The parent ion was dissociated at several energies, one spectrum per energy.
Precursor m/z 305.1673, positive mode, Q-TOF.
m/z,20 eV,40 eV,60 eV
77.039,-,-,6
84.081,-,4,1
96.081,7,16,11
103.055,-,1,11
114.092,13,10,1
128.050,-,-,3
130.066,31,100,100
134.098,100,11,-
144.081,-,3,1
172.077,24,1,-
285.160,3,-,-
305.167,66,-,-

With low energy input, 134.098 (C6H13FNO+) is the prominent product ion; with high energy input, 130.066 (C9H8N+) is.
What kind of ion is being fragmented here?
[M+H]+
Exercise: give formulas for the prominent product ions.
172.077 C8H11FNO2+; 134.098 C6H13FNO+; 130.066 C9H8N+; 114.092 C6H12NO+; 96.081 C6H10N+
What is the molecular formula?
C17H21FN2O2
SMILES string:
O=C(CCc1ccc2[nH]ccc2c1)N1CCCC(F)(CO)C1
